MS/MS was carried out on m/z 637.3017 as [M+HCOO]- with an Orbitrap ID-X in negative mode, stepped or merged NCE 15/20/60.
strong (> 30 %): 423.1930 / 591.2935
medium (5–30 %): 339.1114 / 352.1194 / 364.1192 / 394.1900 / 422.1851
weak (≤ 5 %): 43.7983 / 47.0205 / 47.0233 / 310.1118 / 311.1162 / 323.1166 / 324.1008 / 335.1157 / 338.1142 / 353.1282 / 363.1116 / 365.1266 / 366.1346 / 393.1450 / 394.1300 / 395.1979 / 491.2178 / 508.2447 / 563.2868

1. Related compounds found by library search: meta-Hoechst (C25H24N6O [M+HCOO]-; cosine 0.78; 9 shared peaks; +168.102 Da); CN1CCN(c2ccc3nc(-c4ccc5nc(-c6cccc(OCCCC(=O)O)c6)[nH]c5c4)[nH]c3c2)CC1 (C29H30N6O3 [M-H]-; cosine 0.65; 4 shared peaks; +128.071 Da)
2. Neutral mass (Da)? 592.3023
3. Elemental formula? C32H36N10O2
4. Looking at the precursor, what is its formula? C33H37N10O4-
5. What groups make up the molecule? amide, tertiary amine, aniline nitrogen, benzene ring, piperazine, imidazole
6. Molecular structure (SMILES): CN1CCN(c2ccc3nc(-c4ccc5nc(-c6cccc(OCCCC(=O)NCCCN=[N+]=[N-])c6)[nH]c5c4)[nH]c3c2)CC1
7. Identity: Targapremir-210
